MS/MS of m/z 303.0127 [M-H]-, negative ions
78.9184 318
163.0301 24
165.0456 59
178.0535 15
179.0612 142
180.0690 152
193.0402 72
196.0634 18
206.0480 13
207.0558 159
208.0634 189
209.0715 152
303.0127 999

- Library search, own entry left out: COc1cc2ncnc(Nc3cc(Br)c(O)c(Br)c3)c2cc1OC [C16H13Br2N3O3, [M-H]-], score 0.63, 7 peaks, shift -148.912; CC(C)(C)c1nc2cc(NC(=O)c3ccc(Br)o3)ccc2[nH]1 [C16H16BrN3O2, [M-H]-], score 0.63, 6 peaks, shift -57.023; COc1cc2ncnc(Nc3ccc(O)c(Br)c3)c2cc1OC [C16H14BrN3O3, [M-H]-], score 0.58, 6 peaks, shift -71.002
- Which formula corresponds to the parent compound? C14H13BrN2O
- The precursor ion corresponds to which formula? C14H12BrN2O-
- Which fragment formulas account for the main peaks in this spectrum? 208.0634 C13H8N2O-; 207.0558 C13H7N2O-; 78.9184 Br-
- Proposed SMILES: CC(C)(C)c1cc(C=C(C#N)C#N)cc(Br)c1O
- MS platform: Orbitrap ID-X, MSn scans merged into one pseudo-MS2
- Energy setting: stepped or merged NCE 20/40/45/60
